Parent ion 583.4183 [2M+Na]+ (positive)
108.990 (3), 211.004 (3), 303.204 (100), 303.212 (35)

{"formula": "C16H28N2O2", "precursor_ion": "C32H56N4NaO4+", "fragments": "303.204 C16H28N2NaO2+", "instrument": "Bruker timsTOF Pro 2", "collision_energy": "60 eV", "ccs": "239.1"}
